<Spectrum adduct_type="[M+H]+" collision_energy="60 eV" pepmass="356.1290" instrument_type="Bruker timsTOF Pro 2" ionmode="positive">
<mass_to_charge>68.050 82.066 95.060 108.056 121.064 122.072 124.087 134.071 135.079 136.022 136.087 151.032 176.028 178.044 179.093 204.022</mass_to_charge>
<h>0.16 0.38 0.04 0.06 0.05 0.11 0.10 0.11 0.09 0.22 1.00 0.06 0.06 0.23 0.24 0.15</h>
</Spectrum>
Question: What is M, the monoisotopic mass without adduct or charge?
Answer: 355.1215
Question: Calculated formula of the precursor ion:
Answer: C16H18N7OS+
Question: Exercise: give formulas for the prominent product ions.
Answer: 204.022 C9H6N3OS+; 179.093 C8H11N4O+; 178.044 C8H8N3S+; 136.087 C7H10N3+; 134.071 C7H8N3+
Question: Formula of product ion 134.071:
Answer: C7H8N3+
Question: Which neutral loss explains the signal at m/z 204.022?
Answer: C7H12N4
Question: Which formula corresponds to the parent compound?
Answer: C16H17N7OS
Question: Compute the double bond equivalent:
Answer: 12
Question: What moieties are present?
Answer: urea; pyridine; thiazole
Question: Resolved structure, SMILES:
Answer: Cn1c(CNC(=O)Nc2nc(-c3cccnc3)cs2)nnc1C1CC1
Question: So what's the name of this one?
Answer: 3-[(5-cyclopropyl-4-methyl-4H-1,2,4-triazol-3-yl)methyl]-1-[4-(pyridin-3-yl)-1,3-thiazol-2-yl]urea
